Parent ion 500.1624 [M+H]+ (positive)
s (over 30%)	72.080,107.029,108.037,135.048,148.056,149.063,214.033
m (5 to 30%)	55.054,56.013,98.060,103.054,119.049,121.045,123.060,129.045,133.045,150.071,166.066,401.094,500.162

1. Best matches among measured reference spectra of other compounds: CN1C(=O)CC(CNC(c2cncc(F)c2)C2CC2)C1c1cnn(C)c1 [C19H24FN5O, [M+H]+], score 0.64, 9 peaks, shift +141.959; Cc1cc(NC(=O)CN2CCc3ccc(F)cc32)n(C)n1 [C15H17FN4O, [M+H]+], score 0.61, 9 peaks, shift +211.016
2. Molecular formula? C23H25F4N3O3S
3. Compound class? Amino acids, peptides, and analogues
4. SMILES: O=C(C(Cc1cccc(C(F)(F)F)c1)NS(=O)(=O)c1cc(F)c2c(c1)CCNC2)N1CCCC1
5. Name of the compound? PFI-2
6. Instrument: Orbitrap ID-X, MSn scans merged into one pseudo-MS2
7. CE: merged NCE 20/30/40/60
